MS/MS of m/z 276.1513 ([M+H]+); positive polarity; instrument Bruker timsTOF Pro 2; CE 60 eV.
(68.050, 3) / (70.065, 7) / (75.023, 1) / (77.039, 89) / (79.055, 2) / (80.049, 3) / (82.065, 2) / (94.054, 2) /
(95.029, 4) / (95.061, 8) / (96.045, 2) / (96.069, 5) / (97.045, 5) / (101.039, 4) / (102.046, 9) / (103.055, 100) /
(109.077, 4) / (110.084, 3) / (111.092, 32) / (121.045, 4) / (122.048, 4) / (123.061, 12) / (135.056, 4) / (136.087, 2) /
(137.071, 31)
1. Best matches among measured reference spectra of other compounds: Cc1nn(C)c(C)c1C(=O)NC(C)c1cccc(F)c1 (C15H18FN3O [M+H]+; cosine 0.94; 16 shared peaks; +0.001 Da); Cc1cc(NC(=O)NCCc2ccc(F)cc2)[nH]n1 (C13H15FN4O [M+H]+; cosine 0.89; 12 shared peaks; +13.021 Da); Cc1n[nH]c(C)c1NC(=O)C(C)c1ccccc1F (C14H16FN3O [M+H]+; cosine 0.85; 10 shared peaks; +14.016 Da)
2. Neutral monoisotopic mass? 275.1434
3. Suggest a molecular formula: C15H18FN3O
4. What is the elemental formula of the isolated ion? C15H19FN3O+
5. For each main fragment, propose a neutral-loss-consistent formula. 137.071 C7H9N2O+, 123.061 C8H8F+, 111.092 C6H11N2+, 103.055 C8H7+, 97.045 C6H6F+, 96.069 C5H8N2+, 95.061 C5H7N2+, 77.039 C6H5+
6. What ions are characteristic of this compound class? 77.039 = phenyl
7. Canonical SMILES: Cc1nn(C)c(C)c1C(=O)NC(C)c1ccccc1F
